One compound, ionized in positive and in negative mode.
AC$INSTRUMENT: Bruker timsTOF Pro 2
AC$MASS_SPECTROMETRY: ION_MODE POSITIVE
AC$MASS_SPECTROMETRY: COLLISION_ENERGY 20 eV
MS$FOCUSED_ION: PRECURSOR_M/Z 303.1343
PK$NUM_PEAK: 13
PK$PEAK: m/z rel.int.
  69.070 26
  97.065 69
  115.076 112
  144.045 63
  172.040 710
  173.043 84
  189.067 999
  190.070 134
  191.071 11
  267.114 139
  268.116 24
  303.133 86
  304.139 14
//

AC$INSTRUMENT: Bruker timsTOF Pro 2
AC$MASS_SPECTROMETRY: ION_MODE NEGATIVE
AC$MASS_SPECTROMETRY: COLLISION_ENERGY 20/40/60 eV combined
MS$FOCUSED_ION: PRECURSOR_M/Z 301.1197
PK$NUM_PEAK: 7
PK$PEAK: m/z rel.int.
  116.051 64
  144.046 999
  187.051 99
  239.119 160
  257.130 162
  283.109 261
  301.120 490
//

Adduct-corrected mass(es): 302.1270 from 303.1343 as [M+H]+, 302.1270 from 301.1197 as [M-H]-.
Neutral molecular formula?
C16H18N2O4
Label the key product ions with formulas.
from the [M-H]- precursor, 283.109 C16H15N2O3-; 257.130 C15H17N2O2-; 239.119 C15H15N2O-; 187.051 C10H7N2O2-; 144.046 C9H6NO-
Compound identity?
4-methyl-4-[(1-oxo-1,2-dihydroisoquinolin-3-yl)formamido]pentanoic acid
Identify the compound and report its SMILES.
CC(C)(CCC(=O)O)NC(=O)c1cc2ccccc2c(=O)[nH]1
